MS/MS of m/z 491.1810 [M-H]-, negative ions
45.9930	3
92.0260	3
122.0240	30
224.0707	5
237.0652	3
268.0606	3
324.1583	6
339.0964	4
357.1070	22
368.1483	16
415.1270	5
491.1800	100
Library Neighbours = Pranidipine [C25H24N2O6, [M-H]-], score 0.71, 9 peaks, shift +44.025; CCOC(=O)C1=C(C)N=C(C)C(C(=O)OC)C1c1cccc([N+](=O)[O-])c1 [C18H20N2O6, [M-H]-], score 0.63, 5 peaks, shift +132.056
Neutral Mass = 492.1897
Candidate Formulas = C22H34ClF5O2S (-1.1 ppm), C19H38ClO10P (-1.7 ppm), C27H28N2O7 (-2.8 ppm); 158 CHNOPSFCl formulas within 5 ppm
Formula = C27H28N2O7
Precursor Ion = C27H27N2O7-
Fragments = 415.1270 C24H19N2O5-, 368.1483 C21H22NO5-, 357.1070 C18H17N2O6-, 324.1583 C20H22NO3-, 122.0240 C6H4NO2-
Name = cilnidipine
Smiles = COCCOC(=O)C1=C(C)NC(C)=C(C(=O)OCC=Cc2ccccc2)C1c1cccc([N+](=O)[O-])c1
Instrument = Orbitrap ID-X
Collision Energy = 20% (normalized)
